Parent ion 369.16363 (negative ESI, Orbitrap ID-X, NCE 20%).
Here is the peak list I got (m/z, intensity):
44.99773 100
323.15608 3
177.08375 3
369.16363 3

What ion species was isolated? [M+HCOO]-. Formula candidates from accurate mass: C17H22F2N2O2 (+1.5 ppm), C22H25Cl (+2.9 ppm), C12H23ClF2N6 (+4.2 ppm); 16 CHNOPSFCl formulas within 5 ppm. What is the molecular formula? C17H22F2N2O2. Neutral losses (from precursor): CH2O2 (formic acid from the adduct) to 323.15608. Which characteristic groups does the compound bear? urea; benzene ring. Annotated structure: C1(F)(F)CCC(NC(=O)NCC2CCOc3ccccc32)CC1.
